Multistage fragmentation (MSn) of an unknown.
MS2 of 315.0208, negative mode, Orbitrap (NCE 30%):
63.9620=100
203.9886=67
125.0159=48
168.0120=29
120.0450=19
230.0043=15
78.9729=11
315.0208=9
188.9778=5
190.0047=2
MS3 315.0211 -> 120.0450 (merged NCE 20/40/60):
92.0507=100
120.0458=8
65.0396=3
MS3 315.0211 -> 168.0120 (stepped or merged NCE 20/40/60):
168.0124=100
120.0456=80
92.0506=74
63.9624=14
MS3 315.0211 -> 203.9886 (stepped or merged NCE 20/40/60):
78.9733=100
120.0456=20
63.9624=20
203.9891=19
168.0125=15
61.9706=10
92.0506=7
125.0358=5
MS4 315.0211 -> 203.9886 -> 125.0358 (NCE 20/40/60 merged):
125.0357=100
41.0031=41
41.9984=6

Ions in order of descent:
C12H12ClN2O4S- -(C5H6ClNO2)-> C7H6NO2S-
C12H12ClN2O4S- -(C5H5NO2)-> C7H7ClNO2S-
{"adduct": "[M-H]-", "formula": "C12H13ClN2O4S", "smiles": "CN1C(=O)CC(NS(=O)(=O)Cc2ccccc2Cl)C1=O"}
